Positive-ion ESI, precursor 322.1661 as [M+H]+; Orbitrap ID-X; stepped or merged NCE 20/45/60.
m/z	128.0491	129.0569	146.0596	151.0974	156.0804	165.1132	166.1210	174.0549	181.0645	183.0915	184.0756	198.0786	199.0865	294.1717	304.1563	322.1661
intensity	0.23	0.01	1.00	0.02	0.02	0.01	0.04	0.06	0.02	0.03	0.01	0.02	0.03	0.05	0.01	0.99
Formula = C18H19N5O
Groups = amide; benzene ring; pyridine
Smiles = CC(C)c1nnc2n1CCN(C(=O)c1ccc3ccccc3n1)C2
Name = 2-[3-(PROPAN-2-YL)-5H,6H,7H,8H-[1,2,4]TRIAZOLO[4,3-A]PYRAZINE-7-CARBONYL]QUINOLINE
